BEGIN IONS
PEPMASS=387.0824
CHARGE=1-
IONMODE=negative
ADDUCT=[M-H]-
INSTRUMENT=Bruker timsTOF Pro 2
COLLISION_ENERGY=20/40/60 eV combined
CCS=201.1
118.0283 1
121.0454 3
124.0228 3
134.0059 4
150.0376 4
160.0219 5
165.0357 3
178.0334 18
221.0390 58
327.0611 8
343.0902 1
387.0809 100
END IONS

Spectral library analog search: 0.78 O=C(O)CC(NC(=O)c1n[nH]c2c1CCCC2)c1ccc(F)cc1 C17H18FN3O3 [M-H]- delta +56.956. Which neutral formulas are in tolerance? C19H17FN2O4S (+1.0 ppm), C13H21N6O2PS2 (-2.1 ppm), C15H17FN2O9 (-5.5 ppm), C11H14ClFN10O3 (-6.7 ppm), C18H25ClO3S2 (-9.5 ppm); 181 CHNOPSFCl formulas within 10 ppm. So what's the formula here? C19H17FN2O4S. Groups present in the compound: carboxylic acid; amide; lactam; thioether; benzene ring; aryl fluoride. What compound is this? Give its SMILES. CC1Sc2ccc(C(=O)NC(CC(=O)O)c3ccc(F)cc3)cc2NC1=O. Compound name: 3-(4-fluorophenyl)-3-[(2-methyl-3-oxo-3,4-dihydro-2H-1,4-benzothiazin-6-yl)formamido]propanoic acid.
